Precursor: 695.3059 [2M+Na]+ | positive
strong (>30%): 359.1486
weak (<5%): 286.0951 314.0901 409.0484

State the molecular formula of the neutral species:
C19H20N4O2
Top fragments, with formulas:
359.1486 C19H20N4NaO2+
Proposed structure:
CN(C)C(=O)C(Cc1ccccc1)NC(=O)c1cccc2cn[nH]c12
Instrument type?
Bruker timsTOF Pro 2
Energy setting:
20/40/60 eV combined
Collision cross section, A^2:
253.6
